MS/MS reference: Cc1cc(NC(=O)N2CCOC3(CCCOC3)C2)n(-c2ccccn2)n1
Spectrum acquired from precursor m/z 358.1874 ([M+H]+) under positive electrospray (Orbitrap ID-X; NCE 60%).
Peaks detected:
peak_mz | INTENSITY | annotation
201.077 | 100 | C10H9N4O+
96.044 | 40 | C5H6NO+
158.071 | 12 | C9H8N3+
145.076 | 9 | 
78.034 | 8 | C5H4N+
160.051 | 7 | C8H6N3O+
130.065 | 6 | 
74.060 | 6 | C3H8NO+
143.036 | 5 | 
70.029 | 3 | C3H4NO+
186.055 | 3 | 
131.060 | 2 | 
131.073 | 2 | 
67.054 | 2 | C5H7+
97.065 | 2 | C6H9O+
105.045 | 2 | 
